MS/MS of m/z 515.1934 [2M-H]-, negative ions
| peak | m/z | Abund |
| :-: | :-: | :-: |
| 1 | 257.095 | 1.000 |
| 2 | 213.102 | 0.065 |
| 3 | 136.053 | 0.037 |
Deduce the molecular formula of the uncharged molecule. C14H14N2O3
Report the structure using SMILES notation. O=C(O)C1CN(C(=O)Cn2ccc3ccccc32)C1
Known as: 1-[2-(1H-indol-1-yl)acetyl]azetidine-3-carboxylic acid
MS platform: Bruker timsTOF Pro 2
Energy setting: 20 eV
CCS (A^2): 223.0
